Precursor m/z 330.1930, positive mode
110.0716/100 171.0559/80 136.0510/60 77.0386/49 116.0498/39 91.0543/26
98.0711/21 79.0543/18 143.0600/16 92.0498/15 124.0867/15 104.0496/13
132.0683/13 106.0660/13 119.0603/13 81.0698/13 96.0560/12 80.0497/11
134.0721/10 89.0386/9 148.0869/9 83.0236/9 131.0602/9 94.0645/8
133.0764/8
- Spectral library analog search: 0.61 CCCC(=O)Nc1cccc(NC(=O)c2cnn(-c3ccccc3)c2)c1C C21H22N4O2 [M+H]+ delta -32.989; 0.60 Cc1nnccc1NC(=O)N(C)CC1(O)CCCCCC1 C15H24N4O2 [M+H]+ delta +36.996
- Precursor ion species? [M+H]+
- Molecular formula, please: C17H23N5O2
- Fragment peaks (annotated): 136.0510 C6H6N3O+; 110.0716 C5H8N3+; 77.0386 C6H5+
- Deduced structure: C#CCCC1(CCC(=O)Nc2cc(C3CCCOC3)nn2C)N=N1
- Instrument: Bruker timsTOF Pro 2
- Which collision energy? 60 eV
- CCS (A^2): 182.4
